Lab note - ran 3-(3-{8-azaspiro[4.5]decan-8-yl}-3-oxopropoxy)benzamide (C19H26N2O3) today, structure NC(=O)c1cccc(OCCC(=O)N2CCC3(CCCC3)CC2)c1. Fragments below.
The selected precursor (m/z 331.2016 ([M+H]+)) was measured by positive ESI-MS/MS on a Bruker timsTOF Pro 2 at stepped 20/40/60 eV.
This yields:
```
79.055 [29]
81.071 [160]
95.086 [75]
123.118 [48]
138.128 [936]
140.144 [68]
166.123 [144]
166.160 [31]
194.155 [999]
314.176 [928]
331.202 [332]
```
